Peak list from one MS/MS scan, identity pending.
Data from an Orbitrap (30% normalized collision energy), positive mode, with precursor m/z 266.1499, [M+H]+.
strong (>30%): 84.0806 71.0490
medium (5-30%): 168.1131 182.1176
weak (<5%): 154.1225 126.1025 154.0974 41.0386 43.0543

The [M+H]+ assignment implies a neutral mass of 266.1499 - 1.0073 = 265.1426 Da.
5 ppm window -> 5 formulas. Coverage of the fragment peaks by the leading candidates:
C13H19N3O3 -0.1 ppm, 100%
C8H20ClN7O +3.2 ppm, 86%
C7H20N7O2P +3.8 ppm, 99%
Fragment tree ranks C13H19N3O3 first (-0.1 ppm, RDBE 6).
Identify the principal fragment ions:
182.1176 C10H16NO2+, loss of C3H4N2O
168.1131 C8H14N3O+, loss of C5H6O2
84.0806 C5H10N+, loss of C8H10N2O3; tetrahydropyridinium (piperidine type)
71.0490 C4H7O+, loss of C9H13N3O2
Substructures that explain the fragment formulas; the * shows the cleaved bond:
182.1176 *C1CCCCN1C(=O)C1CCCO1
168.1131 *N1CCCCC1c1noc(C)n1
84.0806 *C1CCCCN1*
71.0490 *C1CCCO1
The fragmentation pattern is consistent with n1oc(C)nc1C1CCCCN1C(=O)C1CCCO1, formula C13H19N3O3.
